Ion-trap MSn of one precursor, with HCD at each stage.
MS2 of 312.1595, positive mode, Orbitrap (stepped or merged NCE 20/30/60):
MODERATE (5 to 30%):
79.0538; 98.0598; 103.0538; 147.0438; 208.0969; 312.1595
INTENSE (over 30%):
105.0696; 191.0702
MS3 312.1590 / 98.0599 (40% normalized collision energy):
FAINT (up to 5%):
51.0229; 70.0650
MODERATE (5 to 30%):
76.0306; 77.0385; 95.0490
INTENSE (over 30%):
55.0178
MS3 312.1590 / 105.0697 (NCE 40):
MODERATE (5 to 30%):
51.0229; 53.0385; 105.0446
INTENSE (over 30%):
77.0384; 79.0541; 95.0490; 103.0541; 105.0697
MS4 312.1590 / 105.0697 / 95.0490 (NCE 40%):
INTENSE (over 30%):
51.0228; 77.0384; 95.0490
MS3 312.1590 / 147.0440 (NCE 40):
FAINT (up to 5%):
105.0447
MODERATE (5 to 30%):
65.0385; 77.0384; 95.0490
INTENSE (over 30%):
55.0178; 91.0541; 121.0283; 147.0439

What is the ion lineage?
C19H22NO3+, minus C14H14O2 gives C5H8NO+
C19H22NO3+, minus C11H13NO3 gives C8H9+
C19H22NO3+, minus C10H15NO gives C9H7O2+
ADDUCT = [M+H]+
FORMULA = C19H21NO3
SMILES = c1ccc(C(C)NC(=O)CCC2COc3ccccc3O2)cc1
